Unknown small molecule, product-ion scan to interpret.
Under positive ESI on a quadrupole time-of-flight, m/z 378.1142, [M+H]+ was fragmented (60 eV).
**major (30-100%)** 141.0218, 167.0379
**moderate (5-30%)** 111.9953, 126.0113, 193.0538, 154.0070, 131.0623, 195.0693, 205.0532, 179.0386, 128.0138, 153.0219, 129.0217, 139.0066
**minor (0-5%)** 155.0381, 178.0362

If [M+H]+ is correct, the neutral compound is 378.1142 - 1.0073 = 377.1069 Da.
Mass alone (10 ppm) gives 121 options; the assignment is C19H21Cl2N3O, error +2.0 ppm, RDBE 10.
Interpretation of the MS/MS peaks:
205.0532 C11H10ClN2+, loss of C8H12ClNO
195.0693 C10H12ClN2+, loss of C9H10ClNO
167.0379 C8H8ClN2+, loss of C11H14ClNO
154.0070 C7H5ClNO+, loss of C12H17ClN2
141.0218 C6H6ClN2+, loss of C13H16ClNO
126.0113 C6H5ClN+, loss of C13H17ClN2O
111.9953 C5H3ClN+, loss of C14H19ClN2O
Record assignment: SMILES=CCN(C(=O)C1CCN(c2ccc(Cl)cn2)CC1)c1ccccc1Cl; formula=C19H21Cl2N3O
